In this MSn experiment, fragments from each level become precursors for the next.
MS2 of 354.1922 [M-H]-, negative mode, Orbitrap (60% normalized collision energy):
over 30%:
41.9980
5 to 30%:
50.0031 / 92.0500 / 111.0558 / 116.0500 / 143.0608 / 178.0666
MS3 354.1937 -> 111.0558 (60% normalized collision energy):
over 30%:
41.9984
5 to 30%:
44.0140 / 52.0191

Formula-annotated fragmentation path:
C19H24N5O2- -(C14H17N3O)-> C5H7N2O-
Question: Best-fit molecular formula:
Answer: C19H25N5O2
Question: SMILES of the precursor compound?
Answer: CC(C)(C)c1nn(-c2ccccc2)cc1C(=O)NC1CCN(C(N)=O)C1
